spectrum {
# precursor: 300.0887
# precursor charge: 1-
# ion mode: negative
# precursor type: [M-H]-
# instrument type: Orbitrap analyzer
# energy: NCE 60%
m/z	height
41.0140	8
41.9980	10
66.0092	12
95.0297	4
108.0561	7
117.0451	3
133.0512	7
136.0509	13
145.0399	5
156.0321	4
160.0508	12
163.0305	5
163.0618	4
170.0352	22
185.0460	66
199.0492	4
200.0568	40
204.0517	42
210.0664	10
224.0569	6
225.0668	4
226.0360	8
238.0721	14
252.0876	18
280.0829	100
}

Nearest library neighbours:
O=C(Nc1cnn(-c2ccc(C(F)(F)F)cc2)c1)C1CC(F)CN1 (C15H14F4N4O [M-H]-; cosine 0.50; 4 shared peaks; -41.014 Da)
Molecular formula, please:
C14H12FN5O2
Main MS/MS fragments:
280.0829 C14H10N5O2-; 252.0876 C13H10N5O-; 204.0517 C8H6N5O2-
Diagnostic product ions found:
41.9980 = cyanate
Give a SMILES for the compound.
c1(C)c(C)nc2nc(NC(=O)c3ccccc3F)[nH]n2c1=O
